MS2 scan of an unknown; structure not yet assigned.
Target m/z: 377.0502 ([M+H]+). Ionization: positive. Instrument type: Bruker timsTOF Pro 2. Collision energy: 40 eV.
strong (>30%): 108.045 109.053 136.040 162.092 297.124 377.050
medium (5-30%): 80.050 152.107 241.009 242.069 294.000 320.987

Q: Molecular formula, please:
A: C17H17BrN2O3
Q: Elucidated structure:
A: Cn1ccc(C(=O)N2CC(C)(C)Oc3cc(Br)ccc32)cc1=O
